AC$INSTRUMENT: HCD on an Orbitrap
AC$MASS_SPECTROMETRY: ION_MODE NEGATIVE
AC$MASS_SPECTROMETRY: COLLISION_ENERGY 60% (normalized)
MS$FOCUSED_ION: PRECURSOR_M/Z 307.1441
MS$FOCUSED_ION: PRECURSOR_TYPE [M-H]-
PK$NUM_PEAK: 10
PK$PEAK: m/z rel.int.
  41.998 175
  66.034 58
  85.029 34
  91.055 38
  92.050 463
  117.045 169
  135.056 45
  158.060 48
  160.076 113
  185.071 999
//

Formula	C19H20N2O2
Smiles	O=C(NCCc1ccccc1)c1ccccc1NC(=O)C1CC1
